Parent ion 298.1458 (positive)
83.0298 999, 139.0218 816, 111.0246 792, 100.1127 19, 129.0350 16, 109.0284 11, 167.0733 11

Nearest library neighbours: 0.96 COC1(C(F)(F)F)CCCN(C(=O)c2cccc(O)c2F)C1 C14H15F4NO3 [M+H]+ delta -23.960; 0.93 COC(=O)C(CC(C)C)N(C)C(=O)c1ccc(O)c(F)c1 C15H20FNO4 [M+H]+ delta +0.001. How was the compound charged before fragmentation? [M+H]+. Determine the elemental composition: C15H20FNO4. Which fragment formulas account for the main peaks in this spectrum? 111.0246 C6H4FO+, 83.0298 C5H4F+. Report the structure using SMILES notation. CCC(C)CC(NC(=O)c1ccc(O)c(F)c1)C(=O)OC. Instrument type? Bruker timsTOF Pro 2. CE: 60 eV. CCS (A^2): 169.4.
